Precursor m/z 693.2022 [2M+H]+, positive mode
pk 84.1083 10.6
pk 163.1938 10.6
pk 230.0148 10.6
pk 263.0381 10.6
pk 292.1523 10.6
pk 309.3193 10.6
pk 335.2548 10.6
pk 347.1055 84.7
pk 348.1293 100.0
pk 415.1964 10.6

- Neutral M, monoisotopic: 346.0987
- Provide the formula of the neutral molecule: C17H18N2O4S
- Unsaturation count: 10
- MS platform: Bruker timsTOF Pro 2
- Energy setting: 40 eV
